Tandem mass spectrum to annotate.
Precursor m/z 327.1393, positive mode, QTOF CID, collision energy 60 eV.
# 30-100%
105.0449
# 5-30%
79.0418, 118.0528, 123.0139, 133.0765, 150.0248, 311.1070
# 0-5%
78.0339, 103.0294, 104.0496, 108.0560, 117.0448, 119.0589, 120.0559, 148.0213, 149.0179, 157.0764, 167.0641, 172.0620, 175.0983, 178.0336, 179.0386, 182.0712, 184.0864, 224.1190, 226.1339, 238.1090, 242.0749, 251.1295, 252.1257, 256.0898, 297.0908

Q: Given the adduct [M+H]+, what is the neutral mass? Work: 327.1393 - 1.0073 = 326.1320 Da.
Only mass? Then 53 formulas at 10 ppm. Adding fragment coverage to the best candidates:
C13H19FN6OS -1.5 ppm, 89%
C16H18N6S +2.0 ppm, 96%
C15H23ClN4S -3.6 ppm, 85%
C13H16F2N6O2 +5.3 ppm, 81%
C15H22N2O4S +6.1 ppm, 83%
Scoring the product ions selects C16H18N6S (mass error +2.0 ppm, RDBE 11).
Assign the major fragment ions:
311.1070 C15H15N6S+, loss of CH4
179.0386 C7H7N4S+, loss of C9H12N2
133.0765 C8H9N2+, loss of C8H10N4S
79.0418 C5H5N+, loss of C11H14N5S
78.0339 C5H4N+, loss of C11H15N5S
Structure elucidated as [nH]1c(Sc2cc(C)nc(C(C)(C)C)n2)nnc1-c1ccncc1; its formula is C16H18N6S.
